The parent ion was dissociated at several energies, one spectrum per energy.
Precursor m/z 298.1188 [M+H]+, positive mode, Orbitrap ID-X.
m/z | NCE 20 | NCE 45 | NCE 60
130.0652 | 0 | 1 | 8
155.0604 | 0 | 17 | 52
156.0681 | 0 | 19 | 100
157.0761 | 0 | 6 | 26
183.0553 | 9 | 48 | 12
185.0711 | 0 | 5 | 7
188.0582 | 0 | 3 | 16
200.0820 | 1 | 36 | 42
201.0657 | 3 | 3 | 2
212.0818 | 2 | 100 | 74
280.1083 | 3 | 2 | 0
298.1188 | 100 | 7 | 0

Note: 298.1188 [C16H16N3O3+] is the top peak at low CE, replaced by 156.0681 [C10H8N2+] once the energy is high.
Annotate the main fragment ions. 212.0818 C12H10N3O+; 200.0820 C11H10N3O+; 188.0582 C10H8N2O2+; 183.0553 C11H7N2O+; 157.0761 C10H9N2+; 156.0681 C10H8N2+; 155.0604 C10H7N2+. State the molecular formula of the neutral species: C16H15N3O3. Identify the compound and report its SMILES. c1cc(C(=O)NCC2(C(=O)O)CC2)cnc1-c1ccccn1.
